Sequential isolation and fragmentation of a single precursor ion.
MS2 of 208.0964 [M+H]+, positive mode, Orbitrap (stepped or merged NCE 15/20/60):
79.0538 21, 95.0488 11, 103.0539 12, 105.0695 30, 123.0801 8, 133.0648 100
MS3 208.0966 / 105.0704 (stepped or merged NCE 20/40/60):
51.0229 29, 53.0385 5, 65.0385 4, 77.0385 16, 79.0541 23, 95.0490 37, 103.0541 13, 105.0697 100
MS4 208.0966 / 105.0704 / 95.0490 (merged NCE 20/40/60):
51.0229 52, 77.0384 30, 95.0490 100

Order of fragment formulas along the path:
C11H14NO3+, minus C3H5NO3 gives C8H9+
From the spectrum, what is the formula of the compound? C11H13NO3. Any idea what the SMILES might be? Cc1cc(C)cc(C(=O)NCC(=O)O)c1. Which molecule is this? 3,5-dimethylbenzoic acid glycine.
